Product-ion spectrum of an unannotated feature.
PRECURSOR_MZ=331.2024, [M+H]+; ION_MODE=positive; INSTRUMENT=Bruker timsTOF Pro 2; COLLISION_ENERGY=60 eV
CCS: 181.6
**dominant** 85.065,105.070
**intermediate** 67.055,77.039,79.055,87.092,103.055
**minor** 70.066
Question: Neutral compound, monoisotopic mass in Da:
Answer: 330.1943
Question: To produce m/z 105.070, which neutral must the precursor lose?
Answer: C11H18N2O3
Question: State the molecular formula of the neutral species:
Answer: C19H26N2O3
Question: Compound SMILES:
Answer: Cc1ccc(CC(=O)N2CCN(C(=O)C3CCCCO3)CC2)cc1
